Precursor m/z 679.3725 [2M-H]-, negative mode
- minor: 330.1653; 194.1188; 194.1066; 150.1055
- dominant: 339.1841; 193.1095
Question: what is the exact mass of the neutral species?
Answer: 340.1899
Question: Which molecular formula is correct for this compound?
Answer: C19H24N4O2
Question: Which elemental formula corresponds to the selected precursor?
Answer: C38H47N8O4-
Question: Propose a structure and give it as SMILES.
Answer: Cc1ccc(CCC(=O)N2CCCC(c3cc(C(N)=O)[nH]n3)C2)cc1
Question: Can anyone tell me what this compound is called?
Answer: 3-{1-[3-(4-methylphenyl)propanoyl]piperidin-3-yl}-1H-pyrazole-5-carboxamide
Question: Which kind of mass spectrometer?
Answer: Bruker timsTOF Pro 2
Question: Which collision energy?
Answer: 40 eV
Question: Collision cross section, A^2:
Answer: 255.3
